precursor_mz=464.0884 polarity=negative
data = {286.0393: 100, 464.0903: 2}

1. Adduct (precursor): [M+HCOO]-
2. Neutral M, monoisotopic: 419.0900
3. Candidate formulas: C17H17N5O6S (+0.6 ppm), C10H14F5N9O2S (-2.2 ppm), C11H23F5N3O2PS2 (+3.0 ppm), C14H23F2NO7S2 (+4.3 ppm); 121 CHNOPSFCl formulas within 5 ppm
4. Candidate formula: C17H17N5O6S
5. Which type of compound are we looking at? Nucleosides, nucleotides, and analogues > Purine nucleosides
6. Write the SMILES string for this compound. n1cn(C2OC(CO)C(O)C2O)c2ncnc(SCc3ccc([N+](=O)[O-])cc3)c12
7. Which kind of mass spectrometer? Orbitrap ID-X
8. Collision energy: 15% (normalized)
